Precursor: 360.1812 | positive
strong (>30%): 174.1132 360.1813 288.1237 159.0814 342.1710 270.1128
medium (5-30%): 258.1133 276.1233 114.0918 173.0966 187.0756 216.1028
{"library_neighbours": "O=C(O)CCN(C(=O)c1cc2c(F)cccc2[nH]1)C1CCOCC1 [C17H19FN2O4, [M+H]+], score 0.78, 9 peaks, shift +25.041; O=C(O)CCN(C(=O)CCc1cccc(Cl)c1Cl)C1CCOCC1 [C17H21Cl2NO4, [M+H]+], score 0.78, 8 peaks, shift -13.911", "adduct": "[M+H]+", "formula": "C20H25NO5", "precursor_ion": "C20H26NO5+", "smiles": "Cc1cc2occ(CC(=O)N(CCC(=O)O)C3CCOCC3)c2cc1C", "name": "3-[2-(5,6-dimethyl-1-benzofuran-3-yl)-N-(oxan-4-yl)acetamido]propanoic acid", "instrument": "Bruker timsTOF Pro 2", "collision_energy": "20 eV", "ccs": "183.5"}
